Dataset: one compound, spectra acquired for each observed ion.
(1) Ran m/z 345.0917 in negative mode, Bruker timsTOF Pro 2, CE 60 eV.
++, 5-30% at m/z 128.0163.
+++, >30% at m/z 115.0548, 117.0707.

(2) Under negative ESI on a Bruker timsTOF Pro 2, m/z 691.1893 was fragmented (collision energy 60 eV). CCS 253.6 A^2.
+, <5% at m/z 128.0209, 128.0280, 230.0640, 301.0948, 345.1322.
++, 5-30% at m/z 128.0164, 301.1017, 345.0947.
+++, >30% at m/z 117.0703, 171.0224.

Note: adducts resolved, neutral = 346.0990 from 345.0917 as [M-H]-; 346.0983 from 691.1893 as [2M-H]-.
FORMULA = C17H18N2O4S
FRAGMENTS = from the [2M-H]- precursor, 301.1017 C16H17N2O2S-; 171.0224 C6H7N2O2S-; 128.0164 C5H6NOS-; 117.0703 C9H9-
SMILES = c1ccccc1C1CN(C(=O)c2csc(COC)n2)CC1C(=O)O
